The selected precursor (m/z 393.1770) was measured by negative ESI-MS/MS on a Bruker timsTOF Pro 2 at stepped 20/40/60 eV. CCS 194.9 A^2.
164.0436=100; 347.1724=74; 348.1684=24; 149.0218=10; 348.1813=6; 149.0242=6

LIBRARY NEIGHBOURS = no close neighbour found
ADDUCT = [M+HCOO]-
FORMULA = C15H23F3N4O2
SMILES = FC(F)(F)c1nn(C)cc1NC(=O)NCCC1CCC(C)(C)CO1
